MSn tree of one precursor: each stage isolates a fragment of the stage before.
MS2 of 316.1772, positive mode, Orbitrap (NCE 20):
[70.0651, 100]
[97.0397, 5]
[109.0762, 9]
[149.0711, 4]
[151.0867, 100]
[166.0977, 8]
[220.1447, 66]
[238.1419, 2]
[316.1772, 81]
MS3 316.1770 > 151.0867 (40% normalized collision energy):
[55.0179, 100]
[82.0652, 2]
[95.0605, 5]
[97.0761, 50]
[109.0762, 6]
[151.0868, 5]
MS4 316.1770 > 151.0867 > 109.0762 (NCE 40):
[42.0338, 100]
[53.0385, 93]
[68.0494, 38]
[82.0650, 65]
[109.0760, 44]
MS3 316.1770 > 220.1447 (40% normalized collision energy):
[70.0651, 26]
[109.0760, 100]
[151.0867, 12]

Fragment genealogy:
C16H22N5O2+ -(C8H11N3O)-> C8H11N2O+ -(C2H2O)-> C6H9N2+
C16H22N5O2+ -(C4H4N2O)-> C12H18N3O+
{"adduct": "[M+H]+", "formula": "C16H21N5O2", "smiles": "Cc1n[nH]c(C)c1CCC(=O)N1CCC(Oc2cccnn2)C1"}
